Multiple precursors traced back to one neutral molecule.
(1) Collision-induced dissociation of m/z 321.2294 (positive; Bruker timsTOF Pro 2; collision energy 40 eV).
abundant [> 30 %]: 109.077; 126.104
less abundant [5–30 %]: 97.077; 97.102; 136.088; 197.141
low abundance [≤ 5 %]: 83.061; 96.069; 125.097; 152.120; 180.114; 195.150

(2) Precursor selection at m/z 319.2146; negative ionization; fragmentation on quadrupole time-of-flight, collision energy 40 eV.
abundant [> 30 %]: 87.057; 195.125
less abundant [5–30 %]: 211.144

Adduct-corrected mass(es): 320.2221 from 321.2294 as [M+H]+; 320.2219 from 319.2146 as [M-H]-.
Determine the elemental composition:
C17H28N4O2
Assign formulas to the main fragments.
from the [M+H]+ precursor, 197.141 C9H17N4O+; 136.088 C7H10N3+; 126.104 C6H12N3+; 109.077 C6H9N2+; 97.077 C5H9N2+
Any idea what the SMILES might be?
CC(NC(=O)CC1CCCCC1)C(=O)NCCc1nccn1C
